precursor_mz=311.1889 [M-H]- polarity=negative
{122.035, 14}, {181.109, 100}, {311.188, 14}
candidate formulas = C17H29ClN2O (-2.1 ppm), C18H24N4O (+3.7 ppm), C10H28N6O3S (+5.8 ppm), C17H28O5 (+8.0 ppm); 18 CHNOPSFCl formulas within 10 ppm
formula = C18H24N4O
fragments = 181.109 C8H13N4O-, 122.035 C5H4N3O-
smiles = CCCN(C(=O)CCc1nnc[nH]1)C1CCc2ccccc2C1
instrument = Bruker timsTOF Pro 2
collision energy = 20 eV
ccs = 178.4
